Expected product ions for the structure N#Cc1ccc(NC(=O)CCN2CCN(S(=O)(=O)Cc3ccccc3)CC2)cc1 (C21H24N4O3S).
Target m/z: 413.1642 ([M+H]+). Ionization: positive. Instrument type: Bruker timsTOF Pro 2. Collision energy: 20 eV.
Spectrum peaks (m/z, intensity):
91.055 14 C7H7+
99.092 8 C5H11N2+
189.139 7 C12H17N2+
253.101 85
255.099 6
257.140 3 C14H17N4O+
349.202 5
413.165 100 C21H25N4O3S+
CCS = 210.5
